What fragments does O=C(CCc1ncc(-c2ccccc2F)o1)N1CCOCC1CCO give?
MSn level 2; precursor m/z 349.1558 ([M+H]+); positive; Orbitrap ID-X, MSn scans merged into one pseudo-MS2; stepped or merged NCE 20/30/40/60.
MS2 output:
75.0229:44(C6H3+)  114.0912:23(C6H12NO+)
119.0491:15  121.0447:94
123.0240:20  176.0506:49(C10H7FNO+)
218.0613:100(C12H9FNO2+)  331.1449:22(C18H20FN2O3+)
